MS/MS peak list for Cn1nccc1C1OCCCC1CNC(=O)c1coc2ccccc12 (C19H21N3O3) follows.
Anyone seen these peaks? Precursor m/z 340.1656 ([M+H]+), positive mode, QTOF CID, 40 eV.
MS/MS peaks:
95.061   16% "C5H7N2+"; 121.077   7% "C7H9N2+"; 135.092   11% "C8H11N2+"; 145.029   92% "C9H5O2+"; 167.118   100% "C9H15N2O+"; 179.118   25% "C10H15N2O+"
